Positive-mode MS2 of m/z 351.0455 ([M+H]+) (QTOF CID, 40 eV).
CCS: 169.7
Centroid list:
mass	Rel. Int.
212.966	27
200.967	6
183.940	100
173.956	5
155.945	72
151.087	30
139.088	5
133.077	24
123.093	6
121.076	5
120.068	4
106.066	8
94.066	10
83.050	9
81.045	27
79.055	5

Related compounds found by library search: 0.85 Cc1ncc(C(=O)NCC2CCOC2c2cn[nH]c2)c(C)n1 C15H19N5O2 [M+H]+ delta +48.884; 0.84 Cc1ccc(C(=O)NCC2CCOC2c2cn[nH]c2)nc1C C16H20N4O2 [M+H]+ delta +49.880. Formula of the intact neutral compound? C14H15BrN4O2. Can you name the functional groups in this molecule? amide, pyridine, pyrazole, aryl bromide. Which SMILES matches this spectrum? O=C(NCC1CCOC1c1cn[nH]c1)c1ncccc1Br.
